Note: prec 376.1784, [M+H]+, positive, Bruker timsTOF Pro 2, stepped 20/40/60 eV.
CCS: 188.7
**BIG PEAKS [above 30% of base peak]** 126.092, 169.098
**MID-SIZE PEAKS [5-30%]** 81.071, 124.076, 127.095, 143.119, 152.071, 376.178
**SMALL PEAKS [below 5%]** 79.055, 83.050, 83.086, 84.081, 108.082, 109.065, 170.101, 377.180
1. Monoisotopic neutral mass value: 375.1707
2. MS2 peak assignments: 169.098 C8H13N2O2+; 143.119 C7H15N2O+; 126.092 C7H12NO+; 124.076 C7H10NO+; 81.071 C6H9+
3. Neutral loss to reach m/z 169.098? C10H10FN3O
4. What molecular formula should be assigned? C18H22FN5O3
5. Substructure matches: amide, urea, benzene ring, piperidine, aryl fluoride
6. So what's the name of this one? 3-(carbamoylmethyl)-N-{1-[3-(3-fluorophenyl)-1,2,4-oxadiazol-5-yl]ethyl}piperidine-1-carboxamide
7. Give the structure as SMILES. CC(NC(=O)N1CCCC(CC(N)=O)C1)c1nc(-c2cccc(F)c2)no1
